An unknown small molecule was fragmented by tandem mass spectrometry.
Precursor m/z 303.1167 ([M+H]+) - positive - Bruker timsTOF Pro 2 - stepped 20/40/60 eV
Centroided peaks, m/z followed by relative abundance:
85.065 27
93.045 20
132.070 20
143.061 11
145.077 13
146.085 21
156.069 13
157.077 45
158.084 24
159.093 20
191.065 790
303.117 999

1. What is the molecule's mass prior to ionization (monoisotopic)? 302.1089
2. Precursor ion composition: C16H19N2O2S+
3. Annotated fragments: 191.065 C10H11N2S+; 157.077 C10H9N2+
4. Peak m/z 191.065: C10H11N2S+
5. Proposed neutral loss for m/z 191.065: C6H8O2
6. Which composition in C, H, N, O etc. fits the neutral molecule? C16H18N2O2S
7. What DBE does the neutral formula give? 9
8. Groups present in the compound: amide, pyridine, thiophene
9. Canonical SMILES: C1CC(C(=O)Nc2cccnc2-c2csc(C)c2)CCO1
